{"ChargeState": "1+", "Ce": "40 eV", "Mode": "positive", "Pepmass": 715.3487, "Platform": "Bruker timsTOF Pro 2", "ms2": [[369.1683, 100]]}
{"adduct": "[2M+Na]+", "neutral_mass": "346.1794", "formula": "C21H22N4O", "fragments": "369.1683 C21H22N4NaO+"}
